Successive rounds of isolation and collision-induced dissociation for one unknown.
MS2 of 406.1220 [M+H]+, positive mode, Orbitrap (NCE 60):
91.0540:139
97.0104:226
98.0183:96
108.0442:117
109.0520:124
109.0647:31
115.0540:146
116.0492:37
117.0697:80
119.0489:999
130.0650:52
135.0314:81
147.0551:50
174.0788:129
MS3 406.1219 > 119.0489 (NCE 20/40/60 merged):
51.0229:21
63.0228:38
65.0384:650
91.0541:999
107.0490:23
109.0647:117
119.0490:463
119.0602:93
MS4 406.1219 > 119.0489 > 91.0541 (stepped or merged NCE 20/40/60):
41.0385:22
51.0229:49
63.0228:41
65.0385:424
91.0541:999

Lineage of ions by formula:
C22H20N3O3S+ -(C14H13N3O2S)-> C8H7O+ -(CO)-> C7H7+
Which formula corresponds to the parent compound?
C22H19N3O3S
Proposed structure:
Cc1ccccc1-c1nnc(COc2ccc(NC(=O)Cc3cccs3)cc2)o1
Annotated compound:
N-(4-{[5-(2-METHYLPHENYL)-1,3,4-OXADIAZOL-2-YL]METHOXY}PHENYL)-2-(THIOPHEN-2-YL)ACETAMIDE
